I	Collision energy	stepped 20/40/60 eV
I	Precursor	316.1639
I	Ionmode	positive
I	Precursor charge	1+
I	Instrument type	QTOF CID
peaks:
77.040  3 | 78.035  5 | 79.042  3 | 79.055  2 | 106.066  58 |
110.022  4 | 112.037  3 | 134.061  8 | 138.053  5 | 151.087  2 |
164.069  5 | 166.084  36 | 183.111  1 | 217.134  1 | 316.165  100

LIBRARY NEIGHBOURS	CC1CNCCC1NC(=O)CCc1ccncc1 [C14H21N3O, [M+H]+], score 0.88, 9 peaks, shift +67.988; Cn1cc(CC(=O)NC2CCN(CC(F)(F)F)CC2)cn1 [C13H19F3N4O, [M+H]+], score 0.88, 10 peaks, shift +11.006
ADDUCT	[M+H]+
FORMULA	C15H20F3N3O
FRAGMENTS	166.084 C7H11F3N+, 164.069 C7H9F3N+, 138.053 C5H7F3N+, 134.061 C8H8NO+, 112.037 C3H5F3N+, 110.022 C3H3F3N+
RDBE	6
SMILES	CC(C(=O)NC1CCN(CC(F)(F)F)CC1)c1cccnc1
